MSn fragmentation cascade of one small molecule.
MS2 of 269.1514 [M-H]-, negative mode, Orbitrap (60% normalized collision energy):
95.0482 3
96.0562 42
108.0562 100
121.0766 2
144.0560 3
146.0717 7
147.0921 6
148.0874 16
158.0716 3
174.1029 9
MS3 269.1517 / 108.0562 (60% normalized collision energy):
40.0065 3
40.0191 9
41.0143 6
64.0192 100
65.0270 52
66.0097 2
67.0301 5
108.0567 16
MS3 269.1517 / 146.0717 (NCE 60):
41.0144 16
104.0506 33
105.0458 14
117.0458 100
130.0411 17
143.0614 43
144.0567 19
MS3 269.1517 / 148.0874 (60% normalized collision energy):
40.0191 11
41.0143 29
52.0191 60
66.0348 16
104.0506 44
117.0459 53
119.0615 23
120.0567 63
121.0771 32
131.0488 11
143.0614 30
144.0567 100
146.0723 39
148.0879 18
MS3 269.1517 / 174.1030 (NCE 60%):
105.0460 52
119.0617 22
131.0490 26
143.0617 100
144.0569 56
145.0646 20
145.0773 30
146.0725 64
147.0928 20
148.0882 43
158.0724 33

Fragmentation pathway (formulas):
C14H17N6-, minus C9H11N3 gives C5H6N3-
C14H17N6-, minus C6H9N3 gives C8H8N3-
C14H17N6-, minus C6H7N3 gives C8H10N3-
C14H17N6-, minus C4H5N3 gives C10H12N3-
FORMULA: C14H18N6
SMILES: Cc1nc(C2CN(c3ncnc4c3CCCC4)C2)n[nH]1
